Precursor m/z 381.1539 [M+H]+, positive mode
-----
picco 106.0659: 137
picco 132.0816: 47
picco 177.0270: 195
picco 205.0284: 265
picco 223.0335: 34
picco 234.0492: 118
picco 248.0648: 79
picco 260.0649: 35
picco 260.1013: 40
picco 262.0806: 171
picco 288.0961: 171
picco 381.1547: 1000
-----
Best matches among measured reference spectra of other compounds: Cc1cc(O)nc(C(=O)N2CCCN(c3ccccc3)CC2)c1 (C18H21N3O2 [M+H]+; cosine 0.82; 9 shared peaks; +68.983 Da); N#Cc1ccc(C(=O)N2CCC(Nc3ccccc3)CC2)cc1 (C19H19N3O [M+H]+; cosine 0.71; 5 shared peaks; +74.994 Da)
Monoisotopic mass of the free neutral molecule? 380.1460
State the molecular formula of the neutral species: C18H19F3N4O2
What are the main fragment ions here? 288.0961 C12H13F3N3O2+; 262.0806 C10H11F3N3O2+; 177.0270 C6H4F3N2O+
What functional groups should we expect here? amide; aniline nitrogen; benzene ring; trifluoromethyl
In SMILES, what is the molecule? FC(F)(F)COc1ccc(C(=O)N2CCCN(c3ccccc3)CC2)nn1
Which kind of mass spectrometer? Bruker timsTOF Pro 2
Collision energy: stepped 20/40/60 eV
CCS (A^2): 180.3
